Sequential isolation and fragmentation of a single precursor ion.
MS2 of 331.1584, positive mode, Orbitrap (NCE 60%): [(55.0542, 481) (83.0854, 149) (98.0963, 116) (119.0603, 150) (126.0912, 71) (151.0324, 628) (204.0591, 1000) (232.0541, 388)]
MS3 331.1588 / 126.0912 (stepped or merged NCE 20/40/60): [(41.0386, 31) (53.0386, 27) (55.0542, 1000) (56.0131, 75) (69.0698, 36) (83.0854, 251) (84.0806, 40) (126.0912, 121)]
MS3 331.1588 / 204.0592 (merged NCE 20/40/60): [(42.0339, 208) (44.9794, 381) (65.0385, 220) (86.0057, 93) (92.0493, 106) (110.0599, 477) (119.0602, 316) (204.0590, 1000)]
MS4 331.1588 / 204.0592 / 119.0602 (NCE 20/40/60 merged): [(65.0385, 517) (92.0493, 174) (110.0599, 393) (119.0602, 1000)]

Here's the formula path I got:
C17H23N4OS+, minus C10H11N3S gives C7H12NO+
C17H23N4OS+, minus C7H13NO gives C10H10N3S+
Which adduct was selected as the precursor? [M+H]+
Neutral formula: C17H22N4OS
Tentative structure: Cc1ccnc(Nc2nc(C)c(C(=O)N3CCC(C)CC3)s2)c1
What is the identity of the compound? 4-METHYL-N-[4-METHYL-5-(4-METHYLPIPERIDINE-1-CARBONYL)-1,3-THIAZOL-2-YL]PYRIDIN-2-AMINE
